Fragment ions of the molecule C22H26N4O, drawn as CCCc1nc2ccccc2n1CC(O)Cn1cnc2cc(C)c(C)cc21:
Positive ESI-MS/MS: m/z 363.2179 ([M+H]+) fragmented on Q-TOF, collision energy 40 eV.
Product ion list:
strong (>30%): 203.1184 [C12H15N2O+] 161.1081 [C10H13N2+] 159.0926 [C10H11N2+] 175.1237 [C11H15N2+] 217.1346 [C13H17N2O+] 173.1081 [C11H13N2+] 363.2192 [C22H27N4O+] 147.0924 [C9H11N2+]
Ion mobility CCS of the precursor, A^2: 186.7
